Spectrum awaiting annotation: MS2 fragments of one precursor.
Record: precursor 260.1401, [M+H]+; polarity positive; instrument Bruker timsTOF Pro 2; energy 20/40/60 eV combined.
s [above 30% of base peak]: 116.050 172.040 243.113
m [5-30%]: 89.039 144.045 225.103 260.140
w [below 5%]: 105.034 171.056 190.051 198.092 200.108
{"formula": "C14H17N3O2", "smiles": "CC(C)(N)CNC(=O)c1coc(-c2ccccc2)n1"}
